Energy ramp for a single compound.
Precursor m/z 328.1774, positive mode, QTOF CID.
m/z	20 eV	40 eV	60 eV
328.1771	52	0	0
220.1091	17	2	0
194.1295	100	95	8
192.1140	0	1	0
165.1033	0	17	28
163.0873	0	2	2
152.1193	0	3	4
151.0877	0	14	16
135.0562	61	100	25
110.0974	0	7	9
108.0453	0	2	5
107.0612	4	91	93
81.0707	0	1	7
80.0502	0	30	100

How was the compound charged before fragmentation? [M+H]+. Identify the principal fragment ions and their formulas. 220.1091 C11H14N3O2+, 194.1295 C10H16N3O+, 165.1033 C9H13N2O+, 151.0877 C8H11N2O+, 135.0562 C7H7N2O+, 107.0612 C6H7N2+. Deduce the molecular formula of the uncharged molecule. C17H21N5O2. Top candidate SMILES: Cc1nnc(C23CCCC2CN(C(=O)c2c[nH]nc2C2CC2)C3)o1.
